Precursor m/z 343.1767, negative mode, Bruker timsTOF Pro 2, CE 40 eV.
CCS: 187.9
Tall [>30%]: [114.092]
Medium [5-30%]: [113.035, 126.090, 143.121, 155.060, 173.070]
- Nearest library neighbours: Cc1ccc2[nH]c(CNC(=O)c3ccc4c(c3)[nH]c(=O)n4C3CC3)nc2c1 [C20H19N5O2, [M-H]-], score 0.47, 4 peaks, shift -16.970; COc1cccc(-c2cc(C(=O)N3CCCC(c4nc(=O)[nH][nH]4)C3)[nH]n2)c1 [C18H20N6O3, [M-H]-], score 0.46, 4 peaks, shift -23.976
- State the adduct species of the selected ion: [M-H]-
- Which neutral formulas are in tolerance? C18H32O2S2 (-1.2 ppm), C18H24N4O3 (-2.5 ppm), C10H26ClFN8O2 (-3.3 ppm), C12H29ClN4O5 (+3.9 ppm); 46 CHNOPSFCl formulas within 10 ppm
- Empirical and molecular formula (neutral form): C18H24N4O3
- Does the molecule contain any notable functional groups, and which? amide, urea, benzene ring
- Structure, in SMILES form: CCC(C)NC(=O)CCNC(=O)NCc1cc(-c2ccccc2)no1
